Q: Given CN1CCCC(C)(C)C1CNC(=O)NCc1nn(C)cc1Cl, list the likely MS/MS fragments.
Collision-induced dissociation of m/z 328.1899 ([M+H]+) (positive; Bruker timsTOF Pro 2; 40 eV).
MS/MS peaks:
mass_to_charge=183.150 int=100
mass_to_charge=157.171 int=3
mass_to_charge=152.107 int=3
mass_to_charge=140.144 int=31
mass_to_charge=129.022 int=13
mass_to_charge=125.120 int=2
mass_to_charge=109.102 int=7
mass_to_charge=95.050 int=3
